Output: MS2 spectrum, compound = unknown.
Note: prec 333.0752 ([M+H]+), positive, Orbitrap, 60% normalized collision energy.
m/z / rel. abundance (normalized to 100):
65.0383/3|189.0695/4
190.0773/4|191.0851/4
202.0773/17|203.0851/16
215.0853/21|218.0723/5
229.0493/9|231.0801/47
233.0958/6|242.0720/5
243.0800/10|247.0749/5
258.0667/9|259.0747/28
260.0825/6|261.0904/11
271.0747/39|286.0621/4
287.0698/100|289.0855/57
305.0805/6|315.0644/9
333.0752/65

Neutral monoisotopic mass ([M+H]+): 333.0752 - 1.0073 = 332.0679 Da
Got 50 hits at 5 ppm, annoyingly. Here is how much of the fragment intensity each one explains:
C12H13F5O5 -1.2 ppm, 98%
C20H12O5 -1.7 ppm, 100%
C11H14FN4O5P -2.0 ppm, 100%
Fragment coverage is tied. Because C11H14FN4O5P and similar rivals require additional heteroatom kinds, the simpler C20H12O5 is chosen (-1.7 ppm; RDBE 15).
Explained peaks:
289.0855 C19H13O3+, loss of carbon dioxide (CO2)
287.0698 C19H11O3+, loss of formic acid (or H2O + CO) (CH2O2)
271.0747 C19H11O2+, loss of CH2O3
261.0904 C18H13O2+, loss of C2O3
259.0747 C18H11O2+, loss of C2H2O3
258.0667 C18H10O2+, loss of C2H3O3
243.0800 C18H11O+, loss of C2H2O4
Fragments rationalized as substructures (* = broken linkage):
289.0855 *c1ccccc1C1(*)c2ccc(O)cc2Oc2cc(O)ccc21
287.0698 *c1ccccc1C1(*)c2ccc(O)cc2Oc2cc(O)ccc21
Annotated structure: fluorescein (C20H12O5), O=C1OC2(c3ccc(O)cc3Oc3cc(O)ccc32)c2ccccc21
Superclass/class: 1-benzopyrans
